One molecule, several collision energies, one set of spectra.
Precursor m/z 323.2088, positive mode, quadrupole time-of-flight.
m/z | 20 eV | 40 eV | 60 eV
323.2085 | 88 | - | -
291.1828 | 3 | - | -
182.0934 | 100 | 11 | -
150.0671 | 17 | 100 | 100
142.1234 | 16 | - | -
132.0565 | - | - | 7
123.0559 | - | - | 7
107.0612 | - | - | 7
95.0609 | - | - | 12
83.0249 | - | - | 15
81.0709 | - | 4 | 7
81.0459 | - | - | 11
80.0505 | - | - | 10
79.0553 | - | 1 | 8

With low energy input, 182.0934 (C8H12N3O2+) is the prominent product ion; with high energy input, 150.0671 (C7H8N3O+) is.
1. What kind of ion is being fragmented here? [M+H]+
2. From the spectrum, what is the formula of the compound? C16H26N4O3
3. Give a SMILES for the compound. COCCc1cc(NC(=O)N2CCOCC3(CCC3)C2)n(C)n1
